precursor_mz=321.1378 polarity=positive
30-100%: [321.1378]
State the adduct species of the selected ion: [M+H]+. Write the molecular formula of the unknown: C15H20N4O2S. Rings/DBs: 8. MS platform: Orbitrap ID-X. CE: 20% (normalized).
